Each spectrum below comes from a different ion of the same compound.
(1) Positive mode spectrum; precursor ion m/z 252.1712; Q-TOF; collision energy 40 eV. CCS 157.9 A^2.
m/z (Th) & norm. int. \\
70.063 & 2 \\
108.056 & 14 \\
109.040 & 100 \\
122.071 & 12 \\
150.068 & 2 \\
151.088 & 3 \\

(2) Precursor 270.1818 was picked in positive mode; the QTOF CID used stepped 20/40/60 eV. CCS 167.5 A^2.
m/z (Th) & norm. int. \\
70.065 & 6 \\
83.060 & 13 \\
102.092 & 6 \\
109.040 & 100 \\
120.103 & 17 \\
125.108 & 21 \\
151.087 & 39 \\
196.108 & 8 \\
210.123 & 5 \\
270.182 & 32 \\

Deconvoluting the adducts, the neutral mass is 269.1745 from 252.1712 as [M+H-H2O]+, 269.1745 from 270.1818 as [M+H]+.
Neutral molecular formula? C13H23N3O3. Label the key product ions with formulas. from the [M+H]+ precursor, 151.087 C8H11N2O+, 125.108 C7H13N2+, 120.103 C5H14NO2+, 109.040 C5H5N2O+, 83.060 C4H7N2+. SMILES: COCCC(CO)NC(=O)c1cnn(C(C)C)c1C. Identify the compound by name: N-(1-hydroxy-4-methoxybutan-2-yl)-5-methyl-1-(propan-2-yl)-1H-pyrazole-4-carboxamide.
